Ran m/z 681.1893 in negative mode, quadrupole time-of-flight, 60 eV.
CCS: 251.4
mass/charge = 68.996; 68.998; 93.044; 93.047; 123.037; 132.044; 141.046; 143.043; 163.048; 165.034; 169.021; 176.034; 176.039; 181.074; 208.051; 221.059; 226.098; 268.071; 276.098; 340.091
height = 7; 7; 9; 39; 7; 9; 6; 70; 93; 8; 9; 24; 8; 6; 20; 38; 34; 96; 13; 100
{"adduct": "[2M-H]-", "formula": "C15H14F3N3O3", "fragments": "340.091 C15H13F3N3O3-; 268.071 C12H9F3N3O-; 143.043 C6H5F2N2-", "smiles": "CCn1ncc(C(=O)NCc2cccc(C(=O)O)c2)c1C(F)(F)F"}
